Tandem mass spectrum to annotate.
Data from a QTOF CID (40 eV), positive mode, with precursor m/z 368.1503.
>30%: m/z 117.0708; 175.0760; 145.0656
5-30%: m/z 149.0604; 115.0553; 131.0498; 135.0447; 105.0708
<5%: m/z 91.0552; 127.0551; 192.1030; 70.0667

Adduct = [M+H]+
Formula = C21H21NO5
Groups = carboxylic acid; amide; benzene ring; pyrrolidine
Smiles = O=C(O)c1ccc(CCC(=O)N2CCCC2c2ccc3c(c2)OCO3)cc1
